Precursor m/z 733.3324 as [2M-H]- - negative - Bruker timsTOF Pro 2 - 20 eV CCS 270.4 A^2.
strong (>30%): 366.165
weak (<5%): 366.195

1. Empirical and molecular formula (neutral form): C21H22FN3O2
2. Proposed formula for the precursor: C42H43F2N6O4-
